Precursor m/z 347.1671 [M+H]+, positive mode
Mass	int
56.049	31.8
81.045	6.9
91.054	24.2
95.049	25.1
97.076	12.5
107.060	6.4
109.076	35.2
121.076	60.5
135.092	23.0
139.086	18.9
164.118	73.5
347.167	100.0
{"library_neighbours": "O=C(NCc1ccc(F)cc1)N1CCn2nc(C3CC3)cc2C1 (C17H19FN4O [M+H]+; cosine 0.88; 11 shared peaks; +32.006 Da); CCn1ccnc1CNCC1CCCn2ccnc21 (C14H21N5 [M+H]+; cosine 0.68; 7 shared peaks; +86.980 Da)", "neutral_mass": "346.1605", "formula": "C18H20F2N4O", "diagnostic_ions": "91.054 = benzyl/tropylium", "rdbe": "10", "smiles": "c1c(C2CC2)nn2c1CN(C(=O)NC(c1ccccc1)C(F)F)CC2", "instrument": "Orbitrap ID-X, MSn scans merged into one pseudo-MS2", "collision_energy": "NCE 20/40/45/60 merged"}
